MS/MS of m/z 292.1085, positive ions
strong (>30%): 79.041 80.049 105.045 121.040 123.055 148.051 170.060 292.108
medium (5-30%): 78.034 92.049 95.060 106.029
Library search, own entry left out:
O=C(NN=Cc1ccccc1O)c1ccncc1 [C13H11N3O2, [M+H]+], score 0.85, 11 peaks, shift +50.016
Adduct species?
[M+H]+
Monoisotopic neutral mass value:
291.1008
Determine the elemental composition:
C17H13N3O2
What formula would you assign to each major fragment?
148.051 C7H6N3O+, 123.055 C6H7N2O+, 121.040 C6H5N2O+
DBE:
13
Give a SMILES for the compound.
O=C(NN=Cc1c(O)ccc2ccccc12)c1ccncc1
Instrument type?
Orbitrap ID-X
CE:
stepped or merged NCE 20/30/60
